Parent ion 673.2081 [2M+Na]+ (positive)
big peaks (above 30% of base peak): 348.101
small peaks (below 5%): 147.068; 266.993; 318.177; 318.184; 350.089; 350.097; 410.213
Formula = C14H19N3O4S
Instrument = Bruker timsTOF Pro 2
Collision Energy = 60 eV
Ccs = 235.7
